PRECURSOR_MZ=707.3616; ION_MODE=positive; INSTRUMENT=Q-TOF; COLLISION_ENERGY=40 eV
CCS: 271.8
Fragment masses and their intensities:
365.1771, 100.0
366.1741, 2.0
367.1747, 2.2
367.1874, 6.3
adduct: [2M+Na]+
formula: C19H23FN4O
precursor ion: C38H46F2N8NaO2+
